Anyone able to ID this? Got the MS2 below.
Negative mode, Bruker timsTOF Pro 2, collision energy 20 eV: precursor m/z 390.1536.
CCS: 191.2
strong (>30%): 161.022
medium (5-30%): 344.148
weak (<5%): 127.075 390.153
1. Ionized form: [M+HCOO]-
2. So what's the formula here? C17H22F3NO3
3. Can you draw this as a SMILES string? O=C(NCC(O)COc1ccc(C(F)(F)F)cc1)C1CCCCC1
